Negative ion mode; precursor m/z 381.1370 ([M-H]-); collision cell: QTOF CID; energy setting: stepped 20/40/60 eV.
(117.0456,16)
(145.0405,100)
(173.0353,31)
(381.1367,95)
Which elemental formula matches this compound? C20H19FN4O3. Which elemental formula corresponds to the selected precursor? C20H18FN4O3-. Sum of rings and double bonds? 13. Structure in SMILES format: O=C(Cn1c(=O)[nH]c2ccccc21)N1CCN(C(=O)c2cccc(F)c2)CC1. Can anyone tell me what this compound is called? 1-{2-[4-(3-fluorobenzoyl)piperazin-1-yl]-2-oxoethyl}-2,3-dihydro-1H-1,3-benzodiazol-2-one.
